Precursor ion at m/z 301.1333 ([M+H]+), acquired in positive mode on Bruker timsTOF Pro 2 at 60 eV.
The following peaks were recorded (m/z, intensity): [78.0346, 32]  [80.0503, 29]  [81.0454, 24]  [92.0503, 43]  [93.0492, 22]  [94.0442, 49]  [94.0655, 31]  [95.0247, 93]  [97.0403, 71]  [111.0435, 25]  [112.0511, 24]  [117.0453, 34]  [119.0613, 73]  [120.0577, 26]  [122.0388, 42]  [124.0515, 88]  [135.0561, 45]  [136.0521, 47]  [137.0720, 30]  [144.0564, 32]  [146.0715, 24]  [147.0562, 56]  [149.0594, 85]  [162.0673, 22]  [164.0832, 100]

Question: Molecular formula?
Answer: C12H20N4O3S
Question: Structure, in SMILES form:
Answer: CCCOc1nccnc1N1CCC(S(=O)(=O)NC)C1
Question: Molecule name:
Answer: N-methyl-1-(3-propoxypyrazin-2-yl)pyrrolidine-3-sulfonamide
